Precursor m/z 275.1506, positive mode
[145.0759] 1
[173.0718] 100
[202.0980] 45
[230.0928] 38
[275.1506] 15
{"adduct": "[M+H]+", "formula": "C14H18N4O2", "neutral_losses": "C2H7N (dimethylamine or ethylamine) to 230.0928", "smiles": "Cc1nc2cc(C(=O)NCC(=O)N(C)C)ccc2n1C", "instrument": "Bruker timsTOF Pro 2", "collision_energy": "20 eV", "ccs": "172.6"}
